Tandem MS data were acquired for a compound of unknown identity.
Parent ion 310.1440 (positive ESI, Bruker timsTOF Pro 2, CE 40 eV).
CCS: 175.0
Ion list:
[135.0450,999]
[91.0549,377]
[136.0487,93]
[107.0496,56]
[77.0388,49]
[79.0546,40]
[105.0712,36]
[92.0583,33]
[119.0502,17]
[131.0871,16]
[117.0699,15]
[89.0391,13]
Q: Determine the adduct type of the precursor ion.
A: [M+H]+
Q: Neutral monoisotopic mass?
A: 309.1365
Q: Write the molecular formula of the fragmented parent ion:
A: C19H20NO3+
Q: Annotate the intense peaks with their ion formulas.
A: 135.0450 C8H7O2+, 107.0496 C7H7O+, 105.0712 C8H9+, 91.0549 C7H7+, 79.0546 C6H7+, 77.0388 C6H5+
Q: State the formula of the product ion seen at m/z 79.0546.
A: C6H7+
Q: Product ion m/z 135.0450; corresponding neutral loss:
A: C11H13NO
Q: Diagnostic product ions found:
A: 91.0549 = benzyl/tropylium; 77.0388 = phenyl
Q: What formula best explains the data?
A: C19H19NO3
Q: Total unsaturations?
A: 11
Q: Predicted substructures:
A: carboxylic acid, amide, benzene ring
Q: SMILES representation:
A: O=C(CC1(c2ccccc2)CC1)NCc1cccc(C(=O)O)c1
Q: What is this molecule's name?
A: 3-{[2-(1-phenylcyclopropyl)acetamido]methyl}benzoic acid
